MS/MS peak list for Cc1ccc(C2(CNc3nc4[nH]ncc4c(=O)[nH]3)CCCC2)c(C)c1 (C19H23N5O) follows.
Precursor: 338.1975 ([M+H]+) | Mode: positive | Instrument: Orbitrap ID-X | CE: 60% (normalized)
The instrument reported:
peak_list = [(79.0539, 32, "C6H7+"), (81.0696, 48, "C6H9+"), (91.0540, 86, "C7H7+"), (117.0697, 26, "C9H9+"), (119.0854, 999, "C9H11+"), (135.0300, 309, "C5H3N4O+"), (152.0567, 136, "C5H6N5O+")]
